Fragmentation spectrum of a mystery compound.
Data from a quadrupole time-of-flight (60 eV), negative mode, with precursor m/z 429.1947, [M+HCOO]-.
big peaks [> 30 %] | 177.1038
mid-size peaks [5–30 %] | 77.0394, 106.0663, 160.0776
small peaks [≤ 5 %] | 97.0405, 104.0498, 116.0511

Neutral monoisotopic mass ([M+HCOO]-): 429.1947 - 44.9982 = 384.1965 Da
Formula: C21H25FN4O2, +0.9 ppm, RDBE 11 (one of 68 candidates at 10 ppm).
Annotated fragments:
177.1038 C10H13N2O-, loss of C12H13FN2O3
106.0663 C7H8N-, loss of C15H18FN3O4
77.0394 C6H5-, loss of C16H21FN4O4
Everything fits N-benzyl-2-({[1-(2-fluorophenyl)pyrrolidin-3-yl]carbamoyl}amino)propanamide, C21H25FN4O2, SMILES CC(NC(=O)NC1CCN(c2ccccc2F)C1)C(=O)NCc1ccccc1.
